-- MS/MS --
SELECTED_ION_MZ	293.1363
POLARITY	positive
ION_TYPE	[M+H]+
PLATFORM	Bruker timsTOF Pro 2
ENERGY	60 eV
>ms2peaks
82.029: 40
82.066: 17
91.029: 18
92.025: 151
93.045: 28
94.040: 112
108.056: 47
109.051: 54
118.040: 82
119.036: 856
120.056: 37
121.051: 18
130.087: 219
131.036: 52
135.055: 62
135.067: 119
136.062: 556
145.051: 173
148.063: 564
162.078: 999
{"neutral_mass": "292.1284", "formula": "C12H16N6O3", "groups": "amide; alcohol; imidazole; pyrimidine", "name": "2-(6-amino-9H-purin-9-yl)-1-[3-hydroxy-3-(hydroxymethyl)azetidin-1-yl]propan-1-one", "smiles": "CC(C(=O)N1CC(O)(CO)C1)n1cnc2c(N)ncnc21"}
